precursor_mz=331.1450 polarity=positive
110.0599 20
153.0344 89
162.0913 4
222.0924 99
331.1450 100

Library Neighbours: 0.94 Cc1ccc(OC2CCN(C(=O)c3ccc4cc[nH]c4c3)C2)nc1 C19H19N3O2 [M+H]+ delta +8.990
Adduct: [M+H]+
Formula: C18H19FN2O3
Rdbe: 10
Groups: amide, methoxy, benzene ring, pyridine, pyrrolidine, aryl fluoride
Smiles: C1CN(C(=O)c2ccc(OC)c(F)c2)CC1Oc1ccc(C)cn1
Instrument: Orbitrap ID-X
Collision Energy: 20% (normalized)
